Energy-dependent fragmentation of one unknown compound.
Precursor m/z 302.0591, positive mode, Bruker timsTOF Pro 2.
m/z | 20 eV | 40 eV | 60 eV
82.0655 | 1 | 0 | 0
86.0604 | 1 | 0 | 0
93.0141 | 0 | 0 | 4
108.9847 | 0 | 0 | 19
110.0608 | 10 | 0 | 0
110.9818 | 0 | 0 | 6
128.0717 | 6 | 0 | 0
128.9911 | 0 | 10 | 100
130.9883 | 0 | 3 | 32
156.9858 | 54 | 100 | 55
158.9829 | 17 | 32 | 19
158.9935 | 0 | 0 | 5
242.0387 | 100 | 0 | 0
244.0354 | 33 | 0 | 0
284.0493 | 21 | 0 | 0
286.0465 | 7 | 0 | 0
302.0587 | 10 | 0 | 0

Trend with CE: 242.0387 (C11H10ClFNO2+) dominant early, 128.9911 (C6H3ClF+) dominant late.
Adduct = [M+H]+
Formula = C13H13ClFNO4
Smiles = O=C(O)CC1CN(C(=O)c2cc(Cl)ccc2F)CCO1
Name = 2-[4-(5-chloro-2-fluorobenzoyl)morpholin-2-yl]acetic acid
